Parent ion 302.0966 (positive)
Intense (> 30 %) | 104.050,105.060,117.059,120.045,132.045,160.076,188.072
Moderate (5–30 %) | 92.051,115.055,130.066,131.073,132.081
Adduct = [M+H]+
Neutral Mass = 301.0885
Formula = C15H15N3O2S
Groups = amide, lactam, benzene ring, thiazole
Smiles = Cc1cnc(NC(=O)c2ccc(N3CCCC3=O)cc2)s1
Instrument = Bruker timsTOF Pro 2
Collision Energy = 60 eV
Ccs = 173.0
